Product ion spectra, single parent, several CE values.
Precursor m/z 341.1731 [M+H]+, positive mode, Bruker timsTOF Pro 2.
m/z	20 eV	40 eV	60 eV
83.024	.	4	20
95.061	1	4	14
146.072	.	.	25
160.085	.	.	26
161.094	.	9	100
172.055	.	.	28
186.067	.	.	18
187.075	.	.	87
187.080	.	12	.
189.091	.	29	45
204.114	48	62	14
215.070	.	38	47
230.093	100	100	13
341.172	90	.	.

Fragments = 230.093 C12H12N3O2+, 215.070 C9H7N6O+, 204.114 C11H14N3O+, 186.067 C10H8N3O+, 95.061 C5H7N2+
Formula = C17H20N6O2
Smiles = COc1cccc(-c2cc(NC(=O)NCc3ccnn3C)n(C)n2)c1
Name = 3-[3-(3-methoxyphenyl)-1-methyl-1H-pyrazol-5-yl]-1-[(1-methyl-1H-pyrazol-5-yl)methyl]urea
